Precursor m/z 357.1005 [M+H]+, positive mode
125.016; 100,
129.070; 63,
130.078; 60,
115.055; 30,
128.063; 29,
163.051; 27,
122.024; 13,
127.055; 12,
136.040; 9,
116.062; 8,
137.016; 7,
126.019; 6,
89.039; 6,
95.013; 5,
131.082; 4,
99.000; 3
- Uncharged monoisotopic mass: 356.0928
- Formulas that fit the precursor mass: C13H22Cl2F4O2 (-0.2 ppm), C16H20O7S (+0.7 ppm), C19H17ClN2O3 (+1.3 ppm), C10H21N4O6PS (+3.6 ppm), C13H15F2N6O2P (-8.4 ppm); 114 CHNOPSFCl formulas within 10 ppm
- Chemical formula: C19H17ClN2O3
- Fragment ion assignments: 130.078 C10H10+, 129.070 C10H9+, 128.063 C10H8+, 125.016 C7H6Cl+, 115.055 C9H7+
- SMILES: Cn1c(=O)oc2ccc(NC(=O)C3(Cc4ccccc4Cl)CC3)cc21
- Instrument: Bruker timsTOF Pro 2
- Energy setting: 60 eV
- Collision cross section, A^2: 183.6
